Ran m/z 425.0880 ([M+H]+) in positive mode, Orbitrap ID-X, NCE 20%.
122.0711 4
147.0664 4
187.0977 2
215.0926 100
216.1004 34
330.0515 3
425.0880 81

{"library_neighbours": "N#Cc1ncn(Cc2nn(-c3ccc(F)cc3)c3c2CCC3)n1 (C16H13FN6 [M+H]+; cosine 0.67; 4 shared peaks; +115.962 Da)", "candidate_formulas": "C13H23Cl2FN2O8 (-1.9 ppm), C16H18ClN6O4P (-2.0 ppm), C18H15F3N4O3S (-2.3 ppm); 139 CHNOPSFCl formulas within 5 ppm", "formula": "C18H15F3N4O3S", "fragments": "215.0926 C11H11N4O+; 147.0664 C7H7N4+; 122.0711 C6H8N3+", "groups": "sulfonamide; benzene ring; furan; imidazole; pyrazole; trifluoromethyl", "smiles": "O=S(=O)(NCCn1ccn2nc(-c3ccco3)cc12)c1ccc(C(F)(F)F)cc1"}
